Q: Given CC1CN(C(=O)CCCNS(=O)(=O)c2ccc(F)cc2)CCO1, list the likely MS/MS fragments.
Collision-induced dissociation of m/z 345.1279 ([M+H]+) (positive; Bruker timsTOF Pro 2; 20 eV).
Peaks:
102.0918 33 [C5H12NO+]; 158.9914 12 [C6H4FO2S+]; 170.1182 100 [C9H16NO2+]; 244.0442 20 [C10H11FNO3S+]; 345.1281 48 [C15H22FN2O4S+]
